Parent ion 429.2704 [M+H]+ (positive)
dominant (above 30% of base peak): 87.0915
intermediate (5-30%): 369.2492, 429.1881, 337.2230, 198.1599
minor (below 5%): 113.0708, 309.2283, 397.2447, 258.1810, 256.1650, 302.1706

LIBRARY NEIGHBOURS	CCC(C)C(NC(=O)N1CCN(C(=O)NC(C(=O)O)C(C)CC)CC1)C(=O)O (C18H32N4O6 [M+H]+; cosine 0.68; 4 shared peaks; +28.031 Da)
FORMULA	C20H36N4O6
FRAGMENTS	369.2492 C18H33N4O4+, 337.2230 C17H29N4O3+, 198.1599 C10H20N3O+, 113.0708 C5H9N2O+, 87.0915 C4H11N2+
SMILES	CCC(C)C(NC(=O)N1CCN(C(=O)NC(C(=O)OC)C(C)CC)CC1)C(=O)OC
INSTRUMENT	Orbitrap ID-X
COLLISION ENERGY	20% (normalized)
